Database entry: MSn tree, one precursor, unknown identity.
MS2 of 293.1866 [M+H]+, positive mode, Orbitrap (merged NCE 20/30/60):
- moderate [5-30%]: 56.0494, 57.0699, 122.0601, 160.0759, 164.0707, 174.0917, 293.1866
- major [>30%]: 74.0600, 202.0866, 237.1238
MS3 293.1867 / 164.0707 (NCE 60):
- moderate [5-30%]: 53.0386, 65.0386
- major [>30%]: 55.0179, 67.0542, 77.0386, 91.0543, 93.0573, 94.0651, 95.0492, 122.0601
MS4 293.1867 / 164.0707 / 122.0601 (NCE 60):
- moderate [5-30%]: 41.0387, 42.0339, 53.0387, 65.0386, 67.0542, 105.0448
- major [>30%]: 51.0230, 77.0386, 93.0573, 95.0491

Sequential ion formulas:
C16H25N2O3+, minus C7H15NO gives C9H10NO2+, minus C2H2O gives C7H8NO+
- Suggest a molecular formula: C16H24N2O3
- State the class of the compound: Hydroquinolines
- Best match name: Carteolol
- Best-matching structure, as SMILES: CC(C)(C)NCC(O)COc1cccc2c1CCC(=O)N2
